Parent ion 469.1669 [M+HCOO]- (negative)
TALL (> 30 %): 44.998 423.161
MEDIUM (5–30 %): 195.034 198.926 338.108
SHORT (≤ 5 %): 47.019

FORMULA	C21H24N6O2S
SMILES	O=C(NCCc1c[nH]c2ccccc12)C1CCCN1c1nnc(N2CCCC2=O)s1
INSTRUMENT	Orbitrap ID-X
COLLISION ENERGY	15% (normalized)
